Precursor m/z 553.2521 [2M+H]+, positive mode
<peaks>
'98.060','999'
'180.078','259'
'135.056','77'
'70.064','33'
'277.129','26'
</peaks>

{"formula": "C13H16N4O3", "precursor_ion": "C26H33N8O6+", "smiles": "C1C(=O)N(C)CC1NC(=O)c1cc(=O)[nH]c(C2CC2)n1", "name": "2-cyclopropyl-N-[(3S)-1-methyl-5-oxopyrrolidin-3-yl]-6-oxo-1,6-dihydropyrimidine-4-carboxamide", "instrument": "Bruker timsTOF Pro 2", "collision_energy": "60 eV", "ccs": "226.4"}
